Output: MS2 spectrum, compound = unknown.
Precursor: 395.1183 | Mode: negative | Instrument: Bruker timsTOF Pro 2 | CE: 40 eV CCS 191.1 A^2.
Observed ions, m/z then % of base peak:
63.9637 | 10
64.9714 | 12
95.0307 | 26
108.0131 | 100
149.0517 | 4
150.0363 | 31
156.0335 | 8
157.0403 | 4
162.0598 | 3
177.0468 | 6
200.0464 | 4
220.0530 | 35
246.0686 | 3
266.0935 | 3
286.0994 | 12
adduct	[M-H]-
neutral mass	396.1268
precursor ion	C17H20FN4O4S-
fragments	286.0994 C15H13FN3O2-, 220.0530 C10H7FN3O2-, 177.0468 C9H6FN2O-, 149.0517 C8H6FN2-, 108.0131 C2H6NO2S-, 95.0307 C6H4F-, 64.9714 HO2S-, 63.9637 O2S-
formula	C17H21FN4O4S
rdbe	9
groups	amide; phenol; sulfonamide; benzene ring; piperidine; pyrazole; aryl fluoride
smiles	CN(C)S(=O)(=O)C1CCCN(C(=O)c2nn(-c3ccccc3F)cc2O)C1
name	1-[1-(2-fluorophenyl)-4-hydroxy-1H-pyrazole-3-carbonyl]-N,N-dimethylpiperidine-3-sulfonamide
